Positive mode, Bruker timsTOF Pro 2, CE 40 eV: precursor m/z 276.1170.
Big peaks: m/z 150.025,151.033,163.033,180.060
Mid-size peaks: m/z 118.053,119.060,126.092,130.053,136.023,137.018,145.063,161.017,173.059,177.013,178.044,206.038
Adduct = [M+H]+
Precursor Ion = C14H18N3OS+
Fragments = 180.060 C8H10N3S+, 178.044 C8H8N3S+, 163.033 C8H7N2S+, 151.033 C7H7N2S+, 150.025 C7H6N2S+
Formula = C14H17N3OS
Rdbe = 8
Groups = amide, aniline nitrogen, nitrile, thiophene
Smiles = CC(C(=O)N1CCc2c(sc(N)c2C#N)C1)C1CC1
